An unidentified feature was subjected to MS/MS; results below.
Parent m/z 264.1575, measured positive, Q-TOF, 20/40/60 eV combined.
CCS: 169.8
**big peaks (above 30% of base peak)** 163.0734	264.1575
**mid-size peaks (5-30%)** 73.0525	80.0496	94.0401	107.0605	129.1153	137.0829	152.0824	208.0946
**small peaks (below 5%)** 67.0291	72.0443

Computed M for [M+H]+: 264.1575 - 1.0073 = 263.1502
Within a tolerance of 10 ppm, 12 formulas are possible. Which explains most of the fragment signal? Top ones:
C13H20F3NO +2.0 ppm, 93%
C11H17N7O +2.9 ppm, 100%
C9H22N5O2P -3.4 ppm, 81%
In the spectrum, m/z 107.0605 is attributed to C6H7N2+ from C11H17N7O, which C13H20F3NO cannot reproduce.
Fragment-based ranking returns C11H17N7O; error = +2.9 ppm, RDBE = 7.
Assigned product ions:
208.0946 C7H10N7O+, loss of butene (C4H8)
163.0734 C6H7N6+, loss of C5H11NO
107.0605 C6H7N2+, loss of C5H11N5O
80.0496 C5H6N+, loss of C6H12N6O
72.0443 C3H6NO+, loss of C8H12N6
67.0291 C3H3N2+, loss of C8H15N5O
Cleaved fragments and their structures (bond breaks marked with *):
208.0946 *NC(=O)C(C)Nc1ccc2nnnn2n1
163.0734 *C(C)Nc1ccc2nnnn2n1
The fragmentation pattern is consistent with CC(Nc1ccc2nnnn2n1)C(=O)NC(C)(C)C, formula C11H17N7O.
